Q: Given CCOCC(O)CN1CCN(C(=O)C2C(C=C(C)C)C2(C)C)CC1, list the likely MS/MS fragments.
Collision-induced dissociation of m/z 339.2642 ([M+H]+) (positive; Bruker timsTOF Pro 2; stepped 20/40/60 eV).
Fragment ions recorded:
* 79.0553: 10 = C6H7+
* 81.0708: 37 = C6H9+
* 99.0923: 12 = C5H11N2+
* 123.1174: 56 = C9H15+
* 151.1125: 32 = C10H15O+
* 171.1500: 9 = C9H19N2O+
* 189.1605: 77 = C9H21N2O2+
* 339.2651: 100 = C19H35N2O3+
CCS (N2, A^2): 194.3
